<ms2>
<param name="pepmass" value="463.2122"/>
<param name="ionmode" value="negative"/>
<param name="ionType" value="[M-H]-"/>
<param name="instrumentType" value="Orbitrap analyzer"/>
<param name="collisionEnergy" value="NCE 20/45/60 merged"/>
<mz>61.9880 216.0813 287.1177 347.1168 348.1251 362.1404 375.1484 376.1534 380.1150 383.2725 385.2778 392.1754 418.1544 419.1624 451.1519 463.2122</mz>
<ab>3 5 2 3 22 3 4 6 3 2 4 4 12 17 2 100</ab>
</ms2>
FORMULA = C29H28N4O2
SMILES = CCNC(=O)C#Cc1ccc2c(C(=Nc3ccc(CN(C)C)cc3)c3ccccc3)c(O)[nH]c2c1
